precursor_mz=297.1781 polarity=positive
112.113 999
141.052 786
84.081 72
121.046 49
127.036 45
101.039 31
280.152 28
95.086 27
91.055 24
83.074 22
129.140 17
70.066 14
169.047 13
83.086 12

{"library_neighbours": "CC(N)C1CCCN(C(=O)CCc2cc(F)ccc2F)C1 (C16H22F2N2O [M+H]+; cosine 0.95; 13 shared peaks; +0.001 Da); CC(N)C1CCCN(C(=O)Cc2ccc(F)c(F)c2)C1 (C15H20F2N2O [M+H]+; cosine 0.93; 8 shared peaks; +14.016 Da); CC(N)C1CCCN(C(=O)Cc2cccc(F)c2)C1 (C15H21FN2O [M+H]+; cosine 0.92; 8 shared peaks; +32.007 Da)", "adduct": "[M+H]+", "formula": "C16H22F2N2O", "fragments": "141.052 C8H7F2+; 127.036 C7H5F2+; 112.113 C7H14N+; 84.081 C5H10N+", "smiles": "CC(N)C1CCCN(C(=O)CCc2cccc(F)c2F)C1", "instrument": "Bruker timsTOF Pro 2", "collision_energy": "40 eV"}
